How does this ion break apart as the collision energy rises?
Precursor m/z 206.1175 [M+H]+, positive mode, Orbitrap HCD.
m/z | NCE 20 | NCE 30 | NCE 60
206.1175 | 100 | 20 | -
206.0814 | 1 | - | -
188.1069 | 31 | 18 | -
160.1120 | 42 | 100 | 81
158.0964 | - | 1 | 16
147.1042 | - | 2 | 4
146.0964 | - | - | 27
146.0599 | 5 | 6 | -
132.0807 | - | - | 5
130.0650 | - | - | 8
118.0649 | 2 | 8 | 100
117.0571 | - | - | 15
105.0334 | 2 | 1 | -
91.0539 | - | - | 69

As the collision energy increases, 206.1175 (C12H16NO2+) gives way to 118.0649 (C8H8N+) as the dominant ion.
Q: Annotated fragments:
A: 188.1069 C12H14NO+, 160.1120 C11H14N+, 158.0964 C11H12N+, 146.0964 C10H12N+, 118.0649 C8H8N+, 117.0571 C8H7N+, 91.0539 C7H7+
Q: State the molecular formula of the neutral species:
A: C12H15NO2
Q: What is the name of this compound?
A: 2-[2-(pyrrolidin-1-yl)phenyl]acetic acid
Q: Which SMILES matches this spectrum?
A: O=C(O)Cc1ccccc1N1CCCC1
